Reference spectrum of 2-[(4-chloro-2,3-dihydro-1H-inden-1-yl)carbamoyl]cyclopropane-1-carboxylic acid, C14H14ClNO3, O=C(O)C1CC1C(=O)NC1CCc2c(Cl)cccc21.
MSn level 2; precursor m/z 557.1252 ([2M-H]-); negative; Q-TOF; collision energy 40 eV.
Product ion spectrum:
- tall, over 30%: 278.0581 [C14H13ClNO3-]; 234.0680 [C13H13ClNO-]
- medium, 5 to 30%: 149.0173 [C9H6Cl-]; 84.0466 [C4H6NO-]
